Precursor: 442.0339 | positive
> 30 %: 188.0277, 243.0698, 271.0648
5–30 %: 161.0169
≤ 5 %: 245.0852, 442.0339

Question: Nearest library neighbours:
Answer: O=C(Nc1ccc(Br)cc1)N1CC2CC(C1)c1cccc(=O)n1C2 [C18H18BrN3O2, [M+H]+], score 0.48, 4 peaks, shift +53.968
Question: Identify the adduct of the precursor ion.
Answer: [M+H]+
Question: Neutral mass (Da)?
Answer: 441.0259
Question: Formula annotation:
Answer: C19H16BrN5OS
Question: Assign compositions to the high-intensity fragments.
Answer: 271.0648 C13H11N4OS+; 243.0698 C12H11N4S+
Question: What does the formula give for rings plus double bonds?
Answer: 14
Question: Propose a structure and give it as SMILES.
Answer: CCc1nnc2c(SCC(=O)Nc3ccccc3Br)nc3ccccc3n12
Question: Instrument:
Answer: Orbitrap ID-X
Question: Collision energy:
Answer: merged NCE 20/30/60
